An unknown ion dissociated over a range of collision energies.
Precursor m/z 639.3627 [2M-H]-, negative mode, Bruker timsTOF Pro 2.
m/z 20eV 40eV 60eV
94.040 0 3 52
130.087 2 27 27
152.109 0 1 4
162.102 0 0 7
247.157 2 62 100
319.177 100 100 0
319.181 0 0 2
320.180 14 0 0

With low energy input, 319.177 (C16H23N4O3-) is the prominent product ion; with high energy input, 247.157 (C13H19N4O-) is.
{"formula": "C16H24N4O3", "smiles": "c1cnc(N2CCC(C(=O)N(CCC(=O)O)C(C)C)CC2)cn1"}
